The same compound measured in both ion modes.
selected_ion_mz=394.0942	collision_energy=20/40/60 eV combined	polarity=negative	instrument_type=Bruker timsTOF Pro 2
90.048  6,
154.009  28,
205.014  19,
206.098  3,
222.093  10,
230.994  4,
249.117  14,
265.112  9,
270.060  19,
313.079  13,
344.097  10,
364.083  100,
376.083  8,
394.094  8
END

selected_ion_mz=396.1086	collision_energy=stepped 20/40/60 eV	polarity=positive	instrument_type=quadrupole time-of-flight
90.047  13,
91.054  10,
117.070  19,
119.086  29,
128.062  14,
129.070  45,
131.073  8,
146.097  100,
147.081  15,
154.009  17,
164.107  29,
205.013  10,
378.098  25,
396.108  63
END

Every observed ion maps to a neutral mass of 395.1015 from 394.0942 as [M-H]-; 395.1013 from 396.1086 as [M+H]+.
Which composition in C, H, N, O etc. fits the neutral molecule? C19H19F2NO4S
Write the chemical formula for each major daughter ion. from the [M+H]+ precursor, 378.098 C19H18F2NO3S+, 164.107 C10H14NO+, 146.097 C10H12N+, 129.070 C10H9+, 119.086 C9H11+
Any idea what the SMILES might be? O=C(Cc1ccc(S(=O)(=O)C(F)F)cc1)N1CCc2ccccc2C1CO
